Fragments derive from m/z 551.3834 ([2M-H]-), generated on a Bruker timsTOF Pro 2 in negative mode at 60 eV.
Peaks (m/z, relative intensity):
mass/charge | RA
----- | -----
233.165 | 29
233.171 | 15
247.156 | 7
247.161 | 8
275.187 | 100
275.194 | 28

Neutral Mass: 276.1950
Formula: C15H24N4O
Fragments: 275.187 C15H23N4O-; 247.156 C13H19N4O-
Smiles: Nc1nc(O)cc(C2CCN(CCCC3CCC3)C2)n1
